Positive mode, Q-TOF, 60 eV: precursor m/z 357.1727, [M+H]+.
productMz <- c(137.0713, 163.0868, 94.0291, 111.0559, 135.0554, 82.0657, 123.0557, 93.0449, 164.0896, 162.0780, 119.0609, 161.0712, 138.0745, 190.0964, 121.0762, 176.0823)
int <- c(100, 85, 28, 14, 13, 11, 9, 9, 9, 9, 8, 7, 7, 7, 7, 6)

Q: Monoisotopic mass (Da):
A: 356.1649
Q: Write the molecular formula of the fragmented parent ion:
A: C19H22FN4O2+
Q: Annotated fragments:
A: 163.0868 C9H11N2O+, 137.0713 C7H9N2O+, 94.0291 C5H4NO+
Q: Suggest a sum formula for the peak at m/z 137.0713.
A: C7H9N2O+
Q: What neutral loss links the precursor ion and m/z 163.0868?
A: C10H11FN2O
Q: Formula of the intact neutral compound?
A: C19H21FN4O2
Q: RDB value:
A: 11
Q: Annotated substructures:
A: tertiary amine, benzene ring, pyridine, piperazine, aryl fluoride
Q: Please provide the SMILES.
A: CCOc1cccc(N2CCN(Cc3nc4cc(F)ccc4o3)CC2)n1
